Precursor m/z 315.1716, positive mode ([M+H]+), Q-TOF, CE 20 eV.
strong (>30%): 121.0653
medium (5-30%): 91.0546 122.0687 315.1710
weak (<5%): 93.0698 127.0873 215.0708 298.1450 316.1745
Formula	C18H22N2O3
Smiles	COc1ccccc1CNC1CCN(C(=O)c2ccco2)CC1
